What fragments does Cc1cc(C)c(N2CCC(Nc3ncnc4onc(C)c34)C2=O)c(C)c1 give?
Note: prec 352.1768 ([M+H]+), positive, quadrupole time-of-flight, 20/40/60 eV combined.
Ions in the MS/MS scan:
intense: 352.178 [C19H22N5O2+]
moderate: 119.086 [C9H11+],148.113 [C10H14N+],158.097 [C11H12N+],160.076 [C10H10NO+],202.123 [C13H16NO+]
faint: 91.055,107.025,134.097 [C9H12N+],146.097 [C10H12N+],151.062 [C6H7N4O+],162.067 [C8H8N3O+],177.077 [C8H9N4O+],189.077 [C9H9N4O+],200.108 [C13H14NO+],217.073 [C10H9N4O2+]
